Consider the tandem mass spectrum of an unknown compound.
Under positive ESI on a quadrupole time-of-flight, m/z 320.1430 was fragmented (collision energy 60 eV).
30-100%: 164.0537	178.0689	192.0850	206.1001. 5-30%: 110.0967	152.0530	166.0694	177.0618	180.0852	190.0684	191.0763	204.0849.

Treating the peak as [M+H-NH3]+ leaves a neutral of 320.1430 + 16.0193 = 336.1623 Da.
44 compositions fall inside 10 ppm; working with C16H24N4O2S (+0.8 ppm; RDBE 7).
Fragment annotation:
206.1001 C12H16NS+, loss of C4H6N2O2
192.0850 C11H14NS+, loss of C5H8N2O2
178.0689 C10H12NS+, loss of C6H10N2O2
164.0537 C9H10NS+, loss of C7H12N2O2
110.0967 C7H12N+, loss of C9H10N2O2S
Structural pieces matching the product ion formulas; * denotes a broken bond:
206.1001 *CCC(CC*)c1nc2c(s1)CCCC2
110.0967 *C1CCN(C(*)C)CC1
Correct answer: CC(C(=O)NC(N)=O)N1CCC(c2nc3c(s2)CCCC3)CC1 with formula C16H24N4O2S
